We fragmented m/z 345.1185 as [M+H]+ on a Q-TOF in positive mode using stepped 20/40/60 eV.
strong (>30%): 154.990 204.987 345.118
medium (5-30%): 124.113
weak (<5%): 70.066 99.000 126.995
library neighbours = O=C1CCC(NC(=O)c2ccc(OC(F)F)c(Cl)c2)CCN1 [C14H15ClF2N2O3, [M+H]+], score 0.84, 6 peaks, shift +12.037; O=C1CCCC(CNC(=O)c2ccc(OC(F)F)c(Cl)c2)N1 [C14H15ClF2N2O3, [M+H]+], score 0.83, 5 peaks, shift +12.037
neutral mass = 344.1103
formula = C16H19ClF2N2O2
fragments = 204.987 C8H4ClF2O2+; 154.990 C7H4ClO2+; 124.113 C8H14N+
groups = amide; tertiary amine; benzene ring; pyrrolidine; aryl chloride
smiles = O=C(NC1CC(N2CCCC2)C1)c1ccc(OC(F)F)c(Cl)c1
